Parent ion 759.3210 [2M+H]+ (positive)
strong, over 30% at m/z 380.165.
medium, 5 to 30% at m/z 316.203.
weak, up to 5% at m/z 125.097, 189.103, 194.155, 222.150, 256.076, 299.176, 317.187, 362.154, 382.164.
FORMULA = C18H25N3O4S
SMILES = CC1(C)CN(C(=O)c2ccc(S(N)(=O)=O)nc2)CC2(CC3CCC2C3)O1
INSTRUMENT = Bruker timsTOF Pro 2
COLLISION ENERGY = 60 eV
CCS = 274.0
